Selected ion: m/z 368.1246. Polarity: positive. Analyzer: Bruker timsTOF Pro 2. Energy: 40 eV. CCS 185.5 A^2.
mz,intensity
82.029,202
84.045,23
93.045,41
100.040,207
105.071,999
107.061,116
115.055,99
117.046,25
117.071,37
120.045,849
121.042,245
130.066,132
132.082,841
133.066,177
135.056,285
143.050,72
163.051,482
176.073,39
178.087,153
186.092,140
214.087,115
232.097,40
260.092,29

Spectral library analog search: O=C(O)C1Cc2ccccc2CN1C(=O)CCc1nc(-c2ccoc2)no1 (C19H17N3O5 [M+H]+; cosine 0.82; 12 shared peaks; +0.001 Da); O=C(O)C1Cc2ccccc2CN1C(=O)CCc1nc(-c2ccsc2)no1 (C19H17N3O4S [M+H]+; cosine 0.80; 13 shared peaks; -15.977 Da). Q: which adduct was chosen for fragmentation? [M+H]+. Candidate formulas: C19H17N3O5 (+1.4 ppm), C10H23ClFN3O8 (+4.2 ppm), C14H26ClN3O2S2 (+5.0 ppm), C12H25F3NO4PS (-5.7 ppm); 107 CHNOPSFCl formulas within 10 ppm. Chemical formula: C19H17N3O5. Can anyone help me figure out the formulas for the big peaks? 163.051 C8H7N2O2+, 132.082 C9H10N+, 105.071 C8H9+. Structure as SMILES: O=C(O)C1Cc2ccccc2CN1C(=O)CCc1nc(-c2ccco2)no1.
